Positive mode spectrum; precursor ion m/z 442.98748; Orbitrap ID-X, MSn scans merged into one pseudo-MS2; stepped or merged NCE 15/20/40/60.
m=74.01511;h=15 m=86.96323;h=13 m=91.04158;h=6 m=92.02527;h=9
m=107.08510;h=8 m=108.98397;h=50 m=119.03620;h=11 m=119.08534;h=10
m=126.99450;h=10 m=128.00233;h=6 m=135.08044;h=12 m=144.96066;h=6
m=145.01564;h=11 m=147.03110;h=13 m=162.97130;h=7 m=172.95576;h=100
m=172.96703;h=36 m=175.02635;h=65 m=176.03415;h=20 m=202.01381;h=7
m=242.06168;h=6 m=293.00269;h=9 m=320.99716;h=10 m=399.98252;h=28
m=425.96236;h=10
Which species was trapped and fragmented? [M+H]+
Possible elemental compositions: C10H9Cl2F5N6O2S (-0.7 ppm), C19H5F3N4O2S2 (-0.9 ppm), C15H17Cl2O7PS (-1.7 ppm), C17H12Cl2N2O6S (+2.0 ppm), C18H9F3O6S2 (+2.1 ppm); 174 CHNOPSFCl formulas within 5 ppm
From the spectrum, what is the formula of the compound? C17H12Cl2N2O6S
State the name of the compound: Lirimilast
Suggested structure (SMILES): CS(=O)(=O)Oc1ccc2c(NC(N)=O)c(C(=O)c3ccc(Cl)cc3Cl)oc2c1
